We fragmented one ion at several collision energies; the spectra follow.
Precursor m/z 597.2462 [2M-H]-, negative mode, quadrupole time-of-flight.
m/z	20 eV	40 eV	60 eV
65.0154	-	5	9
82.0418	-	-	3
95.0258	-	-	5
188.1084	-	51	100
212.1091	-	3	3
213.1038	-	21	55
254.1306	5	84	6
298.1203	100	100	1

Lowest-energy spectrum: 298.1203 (C16H16N3O3-) on top. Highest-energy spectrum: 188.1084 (C12H14NO-) on top.
fragments	298.1203 C16H16N3O3-, 254.1306 C15H16N3O-, 188.1084 C12H14NO-
formula	C16H17N3O3
smiles	CC1(c2ccccc2)CC(C(=O)Nc2cc(C(=O)O)[nH]n2)C1
